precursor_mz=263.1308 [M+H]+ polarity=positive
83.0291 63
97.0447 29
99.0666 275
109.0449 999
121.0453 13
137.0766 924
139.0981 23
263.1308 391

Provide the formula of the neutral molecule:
C13H15FN4O
For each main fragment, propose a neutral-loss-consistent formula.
137.0766 C9H10F+, 109.0449 C7H6F+, 99.0666 C3H7N4+
Neutral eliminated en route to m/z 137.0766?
C4H6N4O
Anyone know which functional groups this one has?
amide, benzene ring, aryl fluoride
Structure, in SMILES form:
c1cc(F)ccc1C(C)(C)C(=O)Nc1nncn1C
Instrument:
Bruker timsTOF Pro 2
Collision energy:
stepped 20/40/60 eV
CCS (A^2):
157.4
